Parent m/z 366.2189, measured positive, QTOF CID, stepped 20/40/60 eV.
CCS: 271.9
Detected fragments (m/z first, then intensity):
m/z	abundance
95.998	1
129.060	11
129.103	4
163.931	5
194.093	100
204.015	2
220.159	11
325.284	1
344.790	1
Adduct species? [M+H]+
Possible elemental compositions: C16H33Cl2N5 (+0.9 ppm), C22H27N3O2 (+3.5 ppm), C14H28F5N3O2 (+4.0 ppm), C15H24FN9O (+7.8 ppm); 32 CHNOPSFCl formulas within 10 ppm
Formula: C22H27N3O2
Exercise: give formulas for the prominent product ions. 194.093 C9H12N3O2+, 129.060 C9H7N+
Detected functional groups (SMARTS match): secondary amine, benzene ring, furan
Predicted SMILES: N(Cc1nnc(-c2cc(C)oc2C)o1)C1CC(C)(C)CCc2ccccc21
